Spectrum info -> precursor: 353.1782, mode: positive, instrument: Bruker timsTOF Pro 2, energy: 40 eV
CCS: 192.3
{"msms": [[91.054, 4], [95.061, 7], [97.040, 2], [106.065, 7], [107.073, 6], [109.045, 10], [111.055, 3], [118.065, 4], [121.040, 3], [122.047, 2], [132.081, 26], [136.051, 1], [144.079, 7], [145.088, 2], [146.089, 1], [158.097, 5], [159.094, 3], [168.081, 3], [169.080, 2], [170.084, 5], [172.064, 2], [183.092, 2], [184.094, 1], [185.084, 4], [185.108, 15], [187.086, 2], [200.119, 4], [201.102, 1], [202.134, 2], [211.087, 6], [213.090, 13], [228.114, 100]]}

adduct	[M+H]+
candidate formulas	C20H21FN4O (+2.8 ppm), C16H26F2O6 (+3.3 ppm), C11H24F4N4O4 (-6.9 ppm); 50 CHNOPSFCl formulas within 10 ppm
formula	C20H21FN4O
precursor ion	C20H22FN4O+
groups	urea; benzene ring; pyrazole; aryl fluoride
smiles	Cc1ccc(-n2nc(C)c(NC(=O)NCc3ccc(F)cc3)c2C)cc1
